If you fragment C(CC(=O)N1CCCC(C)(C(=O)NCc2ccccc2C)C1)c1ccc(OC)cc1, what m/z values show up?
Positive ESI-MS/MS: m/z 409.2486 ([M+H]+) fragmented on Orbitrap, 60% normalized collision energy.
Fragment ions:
70.0648 (4), 79.0539 (2), 98.0960 (100), 105.0695 (72), 121.0644 (18), 126.0910 (6), 247.1804 (4)
